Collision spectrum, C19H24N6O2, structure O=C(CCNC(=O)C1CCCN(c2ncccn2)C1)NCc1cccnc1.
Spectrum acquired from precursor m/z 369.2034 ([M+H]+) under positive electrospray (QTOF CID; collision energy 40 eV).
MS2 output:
+++ [above 30% of base peak]: 162.1032 [C9H12N3+] | ++ [5-30%]: 108.0559 [C5H6N3+]	134.0716 [C7H8N3+]	190.0983 [C10H12N3O+]	261.1347 [C13H17N4O2+] | + [below 5%]: 92.0500 [C6H6N+]	97.0399 [C4H5N2O+]	109.0760 [C6H9N2+]	122.0717 [C6H8N3+]	163.0871 [C9H11N2O+]	172.0872 [C10H10N3+]	189.1141 [C10H13N4+]
